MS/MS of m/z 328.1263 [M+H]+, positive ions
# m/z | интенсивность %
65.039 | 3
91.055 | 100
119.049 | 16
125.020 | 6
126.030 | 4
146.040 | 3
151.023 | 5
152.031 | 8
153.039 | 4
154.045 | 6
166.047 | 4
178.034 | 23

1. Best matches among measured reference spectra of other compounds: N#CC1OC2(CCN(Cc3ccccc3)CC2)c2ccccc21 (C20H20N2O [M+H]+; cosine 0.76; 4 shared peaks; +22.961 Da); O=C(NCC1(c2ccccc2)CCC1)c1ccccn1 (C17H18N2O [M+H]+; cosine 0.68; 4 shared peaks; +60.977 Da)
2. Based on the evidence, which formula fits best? C18H15F2N3O
3. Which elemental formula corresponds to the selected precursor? C18H16F2N3O+
4. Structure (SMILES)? c1(F)cc(F)ccc1-n1nc(NC(=O)c2ccccc2C)cc1C
5. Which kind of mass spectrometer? Bruker timsTOF Pro 2
6. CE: 60 eV
7. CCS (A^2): 178.4
